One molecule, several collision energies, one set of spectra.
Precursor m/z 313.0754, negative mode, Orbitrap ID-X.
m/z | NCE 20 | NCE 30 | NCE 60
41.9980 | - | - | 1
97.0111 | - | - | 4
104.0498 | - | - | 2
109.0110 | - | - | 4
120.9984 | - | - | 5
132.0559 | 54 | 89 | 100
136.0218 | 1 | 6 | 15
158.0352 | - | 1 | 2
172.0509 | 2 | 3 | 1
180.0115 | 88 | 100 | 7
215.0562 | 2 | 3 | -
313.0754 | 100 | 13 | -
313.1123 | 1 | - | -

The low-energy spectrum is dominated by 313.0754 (C15H13N4O2S-), the high-energy spectrum by 132.0559 (C7H6N3-).
- Precursor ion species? [M-H]-
- Give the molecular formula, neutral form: C15H14N4O2S
- Putative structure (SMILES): Cc1ccsc1C(=O)NCC(=O)Nc1nc2ccccc2[nH]1
- Library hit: N-(1H-1,3-BENZODIAZOL-2-YL)-2-[(3-METHYLTHIOPHEN-2-YL)FORMAMIDO]ACETAMIDE
